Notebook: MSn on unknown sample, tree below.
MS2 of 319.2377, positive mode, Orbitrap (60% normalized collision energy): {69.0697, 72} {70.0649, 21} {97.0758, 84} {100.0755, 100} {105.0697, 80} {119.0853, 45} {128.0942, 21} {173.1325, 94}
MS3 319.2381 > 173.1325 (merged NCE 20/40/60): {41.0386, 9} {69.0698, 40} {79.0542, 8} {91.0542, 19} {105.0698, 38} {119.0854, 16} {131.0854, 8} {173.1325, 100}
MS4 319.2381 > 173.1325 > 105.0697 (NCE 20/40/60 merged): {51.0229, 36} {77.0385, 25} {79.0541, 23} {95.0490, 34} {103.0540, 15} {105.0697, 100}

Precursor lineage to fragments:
C19H31N2O2+ -(C6H14N2O2)-> C13H17+ -(C5H8)-> C8H9+
Note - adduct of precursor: [M+H]+
Elemental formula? C19H30N2O2
Putative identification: 1-(4-cyclopentylphenyl)-2-[4-(2-hydroxyethyl)-1-piperazinyl]ethanol
What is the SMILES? OCCN1CCN(CC(O)c2ccc(C3CCCC3)cc2)CC1
